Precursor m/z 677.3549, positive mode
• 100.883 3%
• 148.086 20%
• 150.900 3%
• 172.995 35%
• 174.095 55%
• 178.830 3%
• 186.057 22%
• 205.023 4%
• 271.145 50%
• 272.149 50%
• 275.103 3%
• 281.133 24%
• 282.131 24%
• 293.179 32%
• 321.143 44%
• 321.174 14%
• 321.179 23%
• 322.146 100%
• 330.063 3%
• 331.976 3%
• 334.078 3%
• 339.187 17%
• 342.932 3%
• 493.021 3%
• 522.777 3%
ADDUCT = [2M+H]+
FORMULA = C19H22N4O2
GROUPS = amide; lactam; benzene ring
SMILES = Cc1nc(C)c(C(=O)NC2CCN(Cc3ccccc3)C2=O)nc1C
INSTRUMENT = Bruker timsTOF Pro 2
COLLISION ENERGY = 60 eV
CCS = 244.8
